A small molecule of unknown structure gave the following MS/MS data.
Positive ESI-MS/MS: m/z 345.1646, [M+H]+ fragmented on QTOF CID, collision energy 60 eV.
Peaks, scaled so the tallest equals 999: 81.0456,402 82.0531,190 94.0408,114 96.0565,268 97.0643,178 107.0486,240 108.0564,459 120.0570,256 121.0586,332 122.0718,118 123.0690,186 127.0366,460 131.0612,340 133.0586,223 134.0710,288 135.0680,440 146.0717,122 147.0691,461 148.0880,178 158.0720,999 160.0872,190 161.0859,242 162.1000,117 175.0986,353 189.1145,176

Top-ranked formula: C17H18F2N6
Which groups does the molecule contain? aniline nitrogen; benzene ring; piperidine; pyrimidine; aryl fluoride
Structure, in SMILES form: Cn1nnc2c(N3CCC(Cc4cc(F)cc(F)c4)CC3)ncnc21
